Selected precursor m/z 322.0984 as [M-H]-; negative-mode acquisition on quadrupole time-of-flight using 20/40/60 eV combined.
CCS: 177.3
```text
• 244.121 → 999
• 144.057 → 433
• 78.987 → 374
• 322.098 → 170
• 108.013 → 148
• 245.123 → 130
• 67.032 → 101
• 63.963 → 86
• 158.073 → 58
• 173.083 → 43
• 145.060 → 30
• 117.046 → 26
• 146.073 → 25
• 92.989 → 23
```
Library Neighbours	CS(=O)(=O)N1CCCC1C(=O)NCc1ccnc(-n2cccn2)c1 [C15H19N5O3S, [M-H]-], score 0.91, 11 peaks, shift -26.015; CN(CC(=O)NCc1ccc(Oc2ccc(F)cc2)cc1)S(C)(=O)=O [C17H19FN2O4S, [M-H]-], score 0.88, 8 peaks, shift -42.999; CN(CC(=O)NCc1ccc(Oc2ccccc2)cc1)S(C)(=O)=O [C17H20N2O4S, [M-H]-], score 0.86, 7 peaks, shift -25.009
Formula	C13H17N5O3S
Fragments	244.121 C12H14N5O-; 144.057 C8H6N3-; 108.013 C2H6NO2S-; 78.987 CH3O2S-; 67.032 C3H3N2-
Smiles	CN(CC(=O)NCc1ccnc(-n2cccn2)c1)S(C)(=O)=O
